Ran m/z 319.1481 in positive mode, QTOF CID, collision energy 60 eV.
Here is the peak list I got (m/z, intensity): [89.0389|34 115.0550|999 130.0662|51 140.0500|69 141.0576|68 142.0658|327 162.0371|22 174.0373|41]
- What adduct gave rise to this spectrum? [M+H]+
- What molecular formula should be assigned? C17H22N2O2S
- Assigned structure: CCCN(CC1CC1)S(=O)(=O)c1cccc2cc(C)cnc12
- Which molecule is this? N-(cyclopropylmethyl)-3-methyl-N-propylquinoline-8-sulfonamide
